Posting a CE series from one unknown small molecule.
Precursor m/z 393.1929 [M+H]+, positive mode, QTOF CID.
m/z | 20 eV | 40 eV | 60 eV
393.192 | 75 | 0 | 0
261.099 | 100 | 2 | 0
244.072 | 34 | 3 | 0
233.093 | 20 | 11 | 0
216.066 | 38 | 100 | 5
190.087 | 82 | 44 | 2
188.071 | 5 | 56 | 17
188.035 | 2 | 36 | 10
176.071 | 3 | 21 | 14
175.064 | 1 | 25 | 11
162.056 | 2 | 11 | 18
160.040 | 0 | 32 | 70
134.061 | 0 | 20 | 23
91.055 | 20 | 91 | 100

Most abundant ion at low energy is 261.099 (C12H13N4O3+); at high energy it is 91.055 (C7H7+).
1. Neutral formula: C22H24N4O3
2. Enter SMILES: CCC(Cc1ccccc1)NC(=O)c1nnn(-c2ccc3c(c2)OCCO3)c1C
